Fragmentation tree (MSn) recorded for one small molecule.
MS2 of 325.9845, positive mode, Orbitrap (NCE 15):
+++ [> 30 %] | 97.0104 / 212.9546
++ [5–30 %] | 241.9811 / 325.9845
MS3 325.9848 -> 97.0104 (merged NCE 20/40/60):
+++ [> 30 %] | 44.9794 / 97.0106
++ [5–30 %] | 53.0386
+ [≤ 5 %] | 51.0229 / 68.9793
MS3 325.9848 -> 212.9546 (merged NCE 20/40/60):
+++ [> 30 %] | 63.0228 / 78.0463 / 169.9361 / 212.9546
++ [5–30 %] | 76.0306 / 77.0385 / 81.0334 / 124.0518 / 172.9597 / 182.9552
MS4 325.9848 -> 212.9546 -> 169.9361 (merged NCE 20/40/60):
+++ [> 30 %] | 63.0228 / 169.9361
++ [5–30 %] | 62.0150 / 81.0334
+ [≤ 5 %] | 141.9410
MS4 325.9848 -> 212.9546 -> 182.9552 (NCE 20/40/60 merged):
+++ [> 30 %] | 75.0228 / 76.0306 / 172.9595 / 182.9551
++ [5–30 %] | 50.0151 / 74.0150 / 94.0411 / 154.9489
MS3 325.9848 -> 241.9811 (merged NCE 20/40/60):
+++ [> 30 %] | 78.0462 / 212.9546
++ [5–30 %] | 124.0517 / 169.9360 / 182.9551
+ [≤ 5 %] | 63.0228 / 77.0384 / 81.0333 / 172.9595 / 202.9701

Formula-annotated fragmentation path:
C13H13BrNO2S+ -(C8H8BrNO2)-> C5H5S+
C13H13BrNO2S+ -(C5H7NS)-> C8H6BrO2+ -(C2H3O)-> C6H3BrO+
C13H13BrNO2S+ -(C4H4S)-> C9H9BrNO2+
Adduct	[M+H]+
Formula	C13H12BrNO2S
Smiles	COc1ccc(Br)c(C(=O)NCc2ccsc2)c1
